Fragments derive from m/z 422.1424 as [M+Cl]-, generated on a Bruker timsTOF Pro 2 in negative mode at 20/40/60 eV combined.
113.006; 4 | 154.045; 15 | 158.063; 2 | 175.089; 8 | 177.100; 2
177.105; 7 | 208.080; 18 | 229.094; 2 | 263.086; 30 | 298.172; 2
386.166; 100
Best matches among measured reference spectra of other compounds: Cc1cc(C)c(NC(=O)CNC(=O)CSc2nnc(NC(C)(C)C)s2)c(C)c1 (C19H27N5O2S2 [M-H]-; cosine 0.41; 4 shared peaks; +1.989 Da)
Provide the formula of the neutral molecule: C19H25N5O2S
SMILES: C=CCn1c(C)nnc1SC(C)C(=O)NCC(=O)Nc1c(C)cccc1C
